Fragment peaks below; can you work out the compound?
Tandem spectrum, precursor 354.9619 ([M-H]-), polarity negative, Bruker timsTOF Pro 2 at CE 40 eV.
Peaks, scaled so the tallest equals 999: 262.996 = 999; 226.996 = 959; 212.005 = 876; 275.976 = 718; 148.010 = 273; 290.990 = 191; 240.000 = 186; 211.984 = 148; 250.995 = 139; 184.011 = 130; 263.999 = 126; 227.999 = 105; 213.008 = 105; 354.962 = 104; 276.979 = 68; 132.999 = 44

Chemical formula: C13H9ClN2O4S2. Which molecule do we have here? 5-chloro-N-(6-methanesulfonyl-1,3-benzothiazol-2-yl)furan-2-carboxamide. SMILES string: CS(=O)(=O)c1ccc2nc(NC(=O)c3ccc(Cl)o3)sc2c1.
